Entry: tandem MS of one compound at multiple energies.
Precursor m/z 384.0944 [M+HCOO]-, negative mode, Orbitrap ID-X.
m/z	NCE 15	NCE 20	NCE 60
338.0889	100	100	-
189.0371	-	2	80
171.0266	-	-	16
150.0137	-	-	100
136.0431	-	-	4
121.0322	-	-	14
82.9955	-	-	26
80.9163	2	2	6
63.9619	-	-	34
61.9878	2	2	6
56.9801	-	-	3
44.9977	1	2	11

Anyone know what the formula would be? C16H21NO3S2. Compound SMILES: CC(C)CS(=O)(=O)NCc1ccc(C(O)c2ccccc2)s1.
